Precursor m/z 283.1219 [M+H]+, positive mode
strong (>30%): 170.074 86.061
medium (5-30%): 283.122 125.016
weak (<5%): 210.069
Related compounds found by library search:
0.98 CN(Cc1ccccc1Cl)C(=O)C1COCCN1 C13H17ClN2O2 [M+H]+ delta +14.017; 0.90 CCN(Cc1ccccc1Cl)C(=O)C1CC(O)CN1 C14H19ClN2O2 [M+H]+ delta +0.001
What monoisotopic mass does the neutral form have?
282.1135
Formula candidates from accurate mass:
C14H19ClN2O2 (+4.0 ppm), C13H19N2O3P (+4.6 ppm), C12H15FN4O3 (+6.4 ppm), C7H13F3N8O (-6.4 ppm), C12H23FO2S2 (+8.1 ppm); 26 CHNOPSFCl formulas within 10 ppm
Formula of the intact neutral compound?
C14H19ClN2O2
Precursor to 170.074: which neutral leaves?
C5H7NO2
Functional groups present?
amide; secondary amine; benzene ring; morpholine; aryl chloride
Best-matching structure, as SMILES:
C1CNC(C(=O)N(CC)Cc2ccccc2Cl)CO1
What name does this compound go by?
N-[(2-chlorophenyl)methyl]-N-ethylmorpholine-3-carboxamide
MS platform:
Bruker timsTOF Pro 2
Which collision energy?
20 eV
